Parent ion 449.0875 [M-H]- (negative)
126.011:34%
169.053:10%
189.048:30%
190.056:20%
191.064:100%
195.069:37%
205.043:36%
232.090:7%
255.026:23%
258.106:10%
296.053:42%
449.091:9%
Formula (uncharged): C20H23ClN4O2S2. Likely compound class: Diazinanes / Piperazines. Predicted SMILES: Cc1cc(-c2c(C)sc(C)c2S(=O)(=O)N2CCN(c3cccc(Cl)c3)CC2)n[nH]1. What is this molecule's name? 1-(3-CHLOROPHENYL)-4-{[2,5-DIMETHYL-4-(3-METHYL-1H-PYRAZOL-5-YL)THIOPHEN-3-YL]SULFONYL}PIPERAZINE. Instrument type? Orbitrap ID-X. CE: 30% (normalized).
